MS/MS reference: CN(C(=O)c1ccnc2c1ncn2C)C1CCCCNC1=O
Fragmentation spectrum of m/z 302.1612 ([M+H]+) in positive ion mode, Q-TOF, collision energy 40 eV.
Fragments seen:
# Product m/z, Height
160.0514, 100
132.0565, 84
173.0835, 22
84.0815, 13
178.0620, 9
98.0974, 8
150.0672, 8
191.0938, 6
105.0457, 3
